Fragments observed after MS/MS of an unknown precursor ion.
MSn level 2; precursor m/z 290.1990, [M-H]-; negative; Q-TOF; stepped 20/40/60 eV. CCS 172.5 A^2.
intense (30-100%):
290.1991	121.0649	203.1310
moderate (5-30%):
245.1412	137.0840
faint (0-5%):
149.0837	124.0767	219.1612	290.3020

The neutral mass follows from [M-H]- as 290.1990 + 1.0073 = 291.2063 Da.
Within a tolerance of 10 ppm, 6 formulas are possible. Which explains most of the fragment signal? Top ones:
C15H25N5O +1.3 ppm, 100%
C13H30N3O2P -4.4 ppm, 62%
C14H30ClN3O -5.0 ppm, 59%
Final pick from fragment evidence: C15H25N5O, at +1.3 ppm, RDBE 6.
So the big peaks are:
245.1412 C13H17N4O-, loss of dimethylamine or ethylamine (C2H7N)
203.1310 C11H15N4-, loss of C4H9NO
149.0837 C7H9N4-, loss of C8H15NO
137.0840 C6H9N4-, loss of C9H15NO
121.0649 C8H9O-, loss of C7H15N5
Here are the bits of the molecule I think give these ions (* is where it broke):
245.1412 *C(=O)CC1CCCCN1Cc1nc(C2CC2)n[nH]1
203.1310 *C1CCCCN1Cc1nc(C2CC2)n[nH]1
149.0837 *CN(*)Cc1nc(C2CC2)n[nH]1
137.0840 *N(*)Cc1nc(C2CC2)n[nH]1
Result: 2-{1-[(3-cyclopropyl-1H-1,2,4-triazol-5-yl)methyl]piperidin-2-yl}-N-ethylacetamide | C15H25N5O | CCNC(=O)CC1CCCCN1Cc1nc(C2CC2)n[nH]1
